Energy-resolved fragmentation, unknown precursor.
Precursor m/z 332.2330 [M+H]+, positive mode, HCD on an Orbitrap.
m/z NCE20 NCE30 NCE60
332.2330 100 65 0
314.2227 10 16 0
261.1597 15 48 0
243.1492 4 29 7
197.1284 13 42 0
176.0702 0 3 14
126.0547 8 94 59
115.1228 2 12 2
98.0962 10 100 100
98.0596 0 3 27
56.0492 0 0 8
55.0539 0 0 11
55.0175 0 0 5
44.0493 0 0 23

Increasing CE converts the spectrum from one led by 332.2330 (C19H30N3O2+) to one led by 98.0962 (C6H12N+).
Fragments	314.2227 C19H28N3O+; 261.1597 C15H21N2O2+; 243.1492 C15H19N2O+; 197.1284 C10H17N2O2+; 176.0702 C10H10NO2+; 126.0547 C6H8NO2+; 115.1228 C6H15N2+; 98.0962 C6H12N+
Formula	C19H29N3O2
Smiles	CC(C)c1ccc(NC(=O)CCC(=O)NCCN2CCCC2)cc1
